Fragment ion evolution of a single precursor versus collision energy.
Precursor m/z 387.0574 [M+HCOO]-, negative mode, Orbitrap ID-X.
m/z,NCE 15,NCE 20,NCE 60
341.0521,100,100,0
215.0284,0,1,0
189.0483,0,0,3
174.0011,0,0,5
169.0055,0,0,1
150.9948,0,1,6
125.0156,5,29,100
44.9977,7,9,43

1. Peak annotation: 341.0521 C18H14ClN2OS-
2. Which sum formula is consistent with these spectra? C18H15ClN2OS
3. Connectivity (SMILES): Cc1nc(-c2cccc(NC(=O)Cc3ccc(Cl)cc3)c2)cs1
